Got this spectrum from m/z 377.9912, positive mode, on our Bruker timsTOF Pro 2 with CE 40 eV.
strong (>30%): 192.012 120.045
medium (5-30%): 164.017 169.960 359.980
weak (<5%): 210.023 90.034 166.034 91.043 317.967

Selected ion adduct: [M+H]+. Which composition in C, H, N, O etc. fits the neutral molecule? C15H12BrN3O2S. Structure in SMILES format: Cc1ccc(-c2nc(C(=O)Nc3ncc(Br)cc3C)cs2)o1.
